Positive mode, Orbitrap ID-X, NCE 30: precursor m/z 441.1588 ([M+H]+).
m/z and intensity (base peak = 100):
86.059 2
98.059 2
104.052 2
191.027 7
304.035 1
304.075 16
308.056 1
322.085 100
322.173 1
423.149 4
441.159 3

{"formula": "C22H24N4O4S", "smiles": "COc1ccc(C)cc1NC(=O)Cn1nc(C(=O)N2CCOCC2)cc1-c1cccs1"}
